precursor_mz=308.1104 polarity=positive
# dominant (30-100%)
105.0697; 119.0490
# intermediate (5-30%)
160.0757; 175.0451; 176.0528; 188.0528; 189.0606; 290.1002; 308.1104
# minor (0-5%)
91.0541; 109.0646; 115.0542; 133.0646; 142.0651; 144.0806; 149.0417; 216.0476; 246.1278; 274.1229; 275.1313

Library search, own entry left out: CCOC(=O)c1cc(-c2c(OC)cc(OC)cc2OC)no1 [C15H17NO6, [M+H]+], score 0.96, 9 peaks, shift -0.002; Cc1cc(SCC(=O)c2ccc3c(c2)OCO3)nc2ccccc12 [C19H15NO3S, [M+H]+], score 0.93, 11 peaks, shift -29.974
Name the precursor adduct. [M+H]+
Which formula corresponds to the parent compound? C19H17NOS
Give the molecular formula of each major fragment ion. 290.1002 C19H16NS+; 189.0606 C11H11NS+; 188.0528 C11H10NS+; 176.0528 C10H10NS+; 175.0451 C10H9NS+; 119.0490 C8H7O+; 105.0697 C8H9+
Name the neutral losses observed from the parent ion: H2O (water) to 290.1002
SMILES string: Cc1ccc(C(=O)CSc2cc(C)c3ccccc3n2)cc1
Instrument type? Orbitrap ID-X
Energy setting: NCE 45
